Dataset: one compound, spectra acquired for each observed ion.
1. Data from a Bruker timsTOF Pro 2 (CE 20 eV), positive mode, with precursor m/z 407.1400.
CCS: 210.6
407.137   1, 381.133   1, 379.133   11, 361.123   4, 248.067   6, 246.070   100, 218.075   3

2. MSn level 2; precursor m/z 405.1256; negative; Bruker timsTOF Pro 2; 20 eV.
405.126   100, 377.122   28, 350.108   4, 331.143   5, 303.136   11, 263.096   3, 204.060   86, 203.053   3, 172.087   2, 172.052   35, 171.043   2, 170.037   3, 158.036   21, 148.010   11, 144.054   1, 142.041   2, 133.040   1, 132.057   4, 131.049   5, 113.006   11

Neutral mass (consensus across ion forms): 406.1327 from 407.1400 as [M+H]+, 406.1329 from 405.1256 as [M-H]-
Provide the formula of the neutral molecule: C19H18N8OS. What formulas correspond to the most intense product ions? from the [M+H]+ precursor, 246.070 C12H12N3OS+. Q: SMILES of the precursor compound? c1cc(-n2c(C)nnc2SCC(=O)Nc2ccc(-n3cnnn3)cc2)ccc1C.
